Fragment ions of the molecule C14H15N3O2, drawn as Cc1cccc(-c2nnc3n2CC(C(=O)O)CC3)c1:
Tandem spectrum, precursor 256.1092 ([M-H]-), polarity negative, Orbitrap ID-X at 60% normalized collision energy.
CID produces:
+++ > 30 %: m/z 171.0795 [C10H9N3-]
++ 5–30 %: m/z 203.0692; 212.1186 [C13H14N3-]; 116.0501
+ ≤ 5 %: m/z 197.0948 [C12H11N3-]
